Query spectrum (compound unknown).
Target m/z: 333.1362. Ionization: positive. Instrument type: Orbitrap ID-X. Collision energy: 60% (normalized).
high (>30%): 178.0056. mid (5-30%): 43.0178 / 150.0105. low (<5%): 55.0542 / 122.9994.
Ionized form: [M+H]+. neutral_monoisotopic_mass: 332.1292. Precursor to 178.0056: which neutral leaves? C9H17NO. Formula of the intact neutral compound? C18H21ClN2O2. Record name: 1-{[3-(2-chlorophenyl)-5-methyl-4-isoxazolyl]carbonyl}-3,5-dimethylpiperidine. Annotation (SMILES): Cc1onc(-c2ccccc2Cl)c1C(=O)N1CC(C)CC(C)C1.
